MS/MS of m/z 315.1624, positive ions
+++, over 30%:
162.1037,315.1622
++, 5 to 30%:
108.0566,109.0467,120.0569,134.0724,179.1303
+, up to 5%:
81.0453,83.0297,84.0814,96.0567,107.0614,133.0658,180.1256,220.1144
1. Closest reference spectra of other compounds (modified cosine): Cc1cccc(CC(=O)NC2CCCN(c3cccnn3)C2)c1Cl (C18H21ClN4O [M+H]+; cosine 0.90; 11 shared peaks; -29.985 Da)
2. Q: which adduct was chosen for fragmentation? [M+H]+
3. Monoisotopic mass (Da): 314.1543
4. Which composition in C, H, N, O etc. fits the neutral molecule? C17H19FN4O
5. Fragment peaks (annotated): 109.0467 C7H6F+
6. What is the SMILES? O=C(Cc1cccc(F)c1)NC1CCCN(c2cccnn2)C1
7. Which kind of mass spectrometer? Bruker timsTOF Pro 2
8. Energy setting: 20/40/60 eV combined
9. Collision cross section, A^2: 168.4
